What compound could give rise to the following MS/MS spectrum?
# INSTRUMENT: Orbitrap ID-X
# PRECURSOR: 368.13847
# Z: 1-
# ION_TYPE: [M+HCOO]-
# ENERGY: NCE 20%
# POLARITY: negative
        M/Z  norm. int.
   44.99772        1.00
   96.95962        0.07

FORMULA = C16H22ClN3O2
GROUPS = amide, urea, benzene ring, aryl chloride
SMILES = C(N)(=O)N1CCCN(C(=O)C(C)Cc2cccc(Cl)c2)CC1
